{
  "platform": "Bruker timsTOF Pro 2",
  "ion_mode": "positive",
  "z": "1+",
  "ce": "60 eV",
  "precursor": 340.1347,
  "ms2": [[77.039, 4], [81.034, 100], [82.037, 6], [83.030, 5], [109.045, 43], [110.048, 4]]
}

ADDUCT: [M+H]+
FORMULA: C20H18FNO3
SMILES: O=C(COc1ccccc1)N(Cc1ccc(F)cc1)Cc1ccco1
NAME: N-[(4-fluorophenyl)methyl]-N-[(furan-2-yl)methyl]-2-phenoxyacetamide
